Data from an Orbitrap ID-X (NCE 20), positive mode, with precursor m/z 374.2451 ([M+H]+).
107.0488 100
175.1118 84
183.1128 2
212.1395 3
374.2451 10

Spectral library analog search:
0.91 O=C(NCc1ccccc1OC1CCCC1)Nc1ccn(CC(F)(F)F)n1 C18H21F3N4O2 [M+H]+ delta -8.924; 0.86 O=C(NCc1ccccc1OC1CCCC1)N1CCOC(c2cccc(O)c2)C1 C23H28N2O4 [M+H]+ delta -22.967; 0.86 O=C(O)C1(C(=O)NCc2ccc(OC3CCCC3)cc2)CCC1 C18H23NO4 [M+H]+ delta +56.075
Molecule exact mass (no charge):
373.2365
Candidate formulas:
C12H33FN7O3P (+3.1 ppm), C19H28FN7 (-3.2 ppm), C21H31N3O3 (+3.4 ppm), C11H29F2N9O3 (+4.5 ppm); 14 CHNOPSFCl formulas within 5 ppm
Candidate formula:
C21H31N3O3
Anything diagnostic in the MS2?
107.0488 = hydroxybenzyl
Inferred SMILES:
O=C(NCc1ccc(OC2CCCC2)cc1)N1CCC(N2CCOCC2)C1
